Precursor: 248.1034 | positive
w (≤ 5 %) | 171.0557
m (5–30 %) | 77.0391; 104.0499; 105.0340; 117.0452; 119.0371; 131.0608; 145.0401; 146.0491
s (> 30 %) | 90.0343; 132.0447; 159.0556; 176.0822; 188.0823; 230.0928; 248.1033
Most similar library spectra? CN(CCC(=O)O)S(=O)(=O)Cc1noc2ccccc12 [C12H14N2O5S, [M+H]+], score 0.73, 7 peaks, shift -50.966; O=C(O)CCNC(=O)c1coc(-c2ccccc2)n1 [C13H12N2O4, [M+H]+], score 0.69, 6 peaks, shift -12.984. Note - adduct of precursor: [M+H]+. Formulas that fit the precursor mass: C12H13N3O3 (+1.7 ppm), C8H17F3NO2P (+5.0 ppm), C12H13F4N (-9.3 ppm); 14 CHNOPSFCl formulas within 10 ppm. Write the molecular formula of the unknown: C12H13N3O3. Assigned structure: N(C)(CCC(=O)O)c1nc2ccccc2c(=O)[nH]1. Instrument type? Bruker timsTOF Pro 2. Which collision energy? 20/40/60 eV combined. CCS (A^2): 151.2.
